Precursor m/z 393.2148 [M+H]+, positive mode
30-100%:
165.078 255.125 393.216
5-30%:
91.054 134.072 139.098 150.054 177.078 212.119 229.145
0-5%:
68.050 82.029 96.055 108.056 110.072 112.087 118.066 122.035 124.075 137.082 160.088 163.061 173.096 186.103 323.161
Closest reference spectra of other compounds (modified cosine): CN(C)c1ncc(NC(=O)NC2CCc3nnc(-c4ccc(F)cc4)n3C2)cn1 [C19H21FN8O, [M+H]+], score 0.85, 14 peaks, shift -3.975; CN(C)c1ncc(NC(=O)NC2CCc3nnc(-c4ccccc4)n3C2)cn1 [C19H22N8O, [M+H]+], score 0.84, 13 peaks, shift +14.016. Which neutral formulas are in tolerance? C20H24N8O (+0.6 ppm), C20H29FN4OS (+7.4 ppm), C17H28N8OS (-8.0 ppm), C11H27F3N8O4 (-8.2 ppm); 66 CHNOPSFCl formulas within 10 ppm. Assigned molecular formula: C20H24N8O. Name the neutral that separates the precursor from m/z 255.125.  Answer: C6H10N4. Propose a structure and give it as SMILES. CN(C)c1ncc(NC(=O)NC2CCc3nnc(Cc4ccccc4)n3C2)cn1. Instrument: Bruker timsTOF Pro 2. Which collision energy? stepped 20/40/60 eV. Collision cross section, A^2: 201.8.
